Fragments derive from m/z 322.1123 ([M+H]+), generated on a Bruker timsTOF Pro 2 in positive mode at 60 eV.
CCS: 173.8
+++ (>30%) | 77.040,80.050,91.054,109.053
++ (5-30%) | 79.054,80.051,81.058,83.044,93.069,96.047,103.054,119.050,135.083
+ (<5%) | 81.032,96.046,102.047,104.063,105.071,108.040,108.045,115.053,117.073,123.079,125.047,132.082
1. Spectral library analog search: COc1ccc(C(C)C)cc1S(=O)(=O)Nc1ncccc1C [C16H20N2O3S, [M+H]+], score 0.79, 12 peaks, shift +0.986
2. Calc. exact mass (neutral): 321.1035
3. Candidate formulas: C18H21Cl2N (-0.3 ppm), C14H13F2N5O2 (+4.0 ppm), C9H19F3N3O4P (-4.7 ppm), C16H19NO4S (+4.8 ppm), C9H22ClFN3O4P (+9.3 ppm); 50 CHNOPSFCl formulas within 10 ppm
4. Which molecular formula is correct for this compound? C16H19NO4S
5. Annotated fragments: 109.053 C6H7NO+; 91.054 C7H7+; 81.058 C5H7N+; 80.050 C5H6N+; 79.054 C6H7+
6. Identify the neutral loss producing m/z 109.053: C10H13O3S
7. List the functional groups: phenol, methoxy, aniline nitrogen, sulfonamide, benzene ring
8. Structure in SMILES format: COc1ccc(C(C)C)cc1S(=O)(=O)Nc1cccc(O)c1
